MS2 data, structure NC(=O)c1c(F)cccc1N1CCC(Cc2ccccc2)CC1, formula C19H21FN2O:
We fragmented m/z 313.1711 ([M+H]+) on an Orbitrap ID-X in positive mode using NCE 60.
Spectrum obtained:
-----
1) [91.0541, 1000] C7H7+
2) [117.0698, 527] C9H9+
3) [136.0556, 340] C8H7FN+
4) [152.0505, 464] C8H7FNO+
5) [164.0505, 386] C9H7FNO+
6) [178.0662, 617] C10H9FNO+
7) [186.0713, 944] C12H9FN+
8) [204.0819, 647] C12H11FNO+
-----
